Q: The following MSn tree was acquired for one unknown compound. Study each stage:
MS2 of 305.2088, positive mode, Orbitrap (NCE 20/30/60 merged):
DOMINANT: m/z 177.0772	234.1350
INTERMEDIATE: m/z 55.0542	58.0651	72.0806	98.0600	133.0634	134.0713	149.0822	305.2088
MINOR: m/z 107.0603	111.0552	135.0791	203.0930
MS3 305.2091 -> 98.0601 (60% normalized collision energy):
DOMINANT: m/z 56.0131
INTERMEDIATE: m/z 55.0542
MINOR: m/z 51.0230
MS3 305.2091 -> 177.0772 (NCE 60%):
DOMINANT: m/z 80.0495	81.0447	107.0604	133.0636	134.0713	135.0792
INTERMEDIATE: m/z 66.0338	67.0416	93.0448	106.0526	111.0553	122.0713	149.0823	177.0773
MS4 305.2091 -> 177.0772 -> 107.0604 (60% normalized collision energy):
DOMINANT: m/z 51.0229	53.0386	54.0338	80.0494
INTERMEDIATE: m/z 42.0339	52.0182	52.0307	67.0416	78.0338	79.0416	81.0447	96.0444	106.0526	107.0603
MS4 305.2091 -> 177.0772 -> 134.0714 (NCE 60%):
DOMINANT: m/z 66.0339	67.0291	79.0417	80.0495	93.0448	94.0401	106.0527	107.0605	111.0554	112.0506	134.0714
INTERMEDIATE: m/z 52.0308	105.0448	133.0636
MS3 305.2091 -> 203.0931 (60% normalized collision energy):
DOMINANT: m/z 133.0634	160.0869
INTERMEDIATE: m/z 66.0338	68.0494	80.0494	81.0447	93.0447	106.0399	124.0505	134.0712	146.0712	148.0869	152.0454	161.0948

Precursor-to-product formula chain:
C15H25N6O+ -(C10H17N5)-> C5H8NO+
C15H25N6O+ -(C7H16N2)-> C8H9N4O+ -(C2H2N2O)-> C6H7N2+
C15H25N6O+ -(C7H16N2)-> C8H9N4O+ -(CHNO)-> C7H8N3+
C15H25N6O+ -(C5H14N2)-> C10H11N4O+
ADDUCT: [M+H]+
FORMULA: C15H24N6O
SMILES: C1CN(C)CCN1c1nccc(CNC(=O)N2CCCC2)n1
